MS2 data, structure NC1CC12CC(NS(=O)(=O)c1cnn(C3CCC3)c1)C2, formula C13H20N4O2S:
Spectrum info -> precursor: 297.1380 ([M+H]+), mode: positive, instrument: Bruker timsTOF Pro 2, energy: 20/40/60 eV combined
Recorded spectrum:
67.0543 12
68.0494 21
77.0386 53
79.0543 36
80.0494 37
81.0574 35
93.0451 14
94.0650 28
96.0809 64
121.0399 100
121.0760 18
123.0915 8
130.9907 11
185.0381 61
190.0976 6
214.0649 7
242.0959 10
268.1119 90
280.1127 8
297.1384 83
Collision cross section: 174.3
